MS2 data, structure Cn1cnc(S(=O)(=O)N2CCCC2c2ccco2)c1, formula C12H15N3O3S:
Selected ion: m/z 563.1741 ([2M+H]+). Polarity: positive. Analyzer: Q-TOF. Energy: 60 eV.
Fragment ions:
strong (>30%): 145.0070 121.0655 103.0538 93.0703 91.0551 113.0160
medium (5-30%): 77.0385 131.0286 162.0304 79.0549 136.0769
CCS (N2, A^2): 219.3
